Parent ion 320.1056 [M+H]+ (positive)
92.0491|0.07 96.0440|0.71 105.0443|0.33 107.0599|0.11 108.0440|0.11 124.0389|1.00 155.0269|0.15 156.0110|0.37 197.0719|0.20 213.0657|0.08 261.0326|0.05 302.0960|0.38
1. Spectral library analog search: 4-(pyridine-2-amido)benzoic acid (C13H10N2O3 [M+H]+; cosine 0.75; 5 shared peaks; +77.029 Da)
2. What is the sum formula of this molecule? C15H17N3O3S
3. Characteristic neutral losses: H2O (water) to 302.0960
4. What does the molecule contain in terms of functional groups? amide; sulfonamide; benzene ring; pyridine
5. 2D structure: CC(C)NS(=O)(=O)c1ccc(NC(=O)c2ccccn2)cc1
6. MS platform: Orbitrap ID-X
7. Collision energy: 30% (normalized)
